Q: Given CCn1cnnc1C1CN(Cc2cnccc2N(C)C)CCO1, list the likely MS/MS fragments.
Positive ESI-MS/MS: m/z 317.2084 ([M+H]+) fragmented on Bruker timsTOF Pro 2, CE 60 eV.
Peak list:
{"peakList": [[65.038,13],[92.050,40,"C6H6N+"],[94.066,11,"C6H8N+"],[108.081,13],[118.065,4,"C8H8N+"],[119.061,30,"C7H7N2+"],[133.078,4,"C8H9N2+"],[135.092,100,"C8H11N2+"]]}
